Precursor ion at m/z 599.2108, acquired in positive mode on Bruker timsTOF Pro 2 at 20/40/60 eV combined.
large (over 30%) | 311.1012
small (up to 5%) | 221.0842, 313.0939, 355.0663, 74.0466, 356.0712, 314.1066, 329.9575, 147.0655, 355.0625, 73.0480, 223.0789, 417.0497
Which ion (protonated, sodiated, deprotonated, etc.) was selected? [2M+Na]+
State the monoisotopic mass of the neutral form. 288.1110
Determine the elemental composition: C15H16N2O4
Formula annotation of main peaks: 311.1012 C15H16N2NaO4+
Functional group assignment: carboxylic acid; amide; benzene ring
Inferred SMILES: Cc1noc(C)c1CC(=O)NCc1cccc(C(=O)O)c1
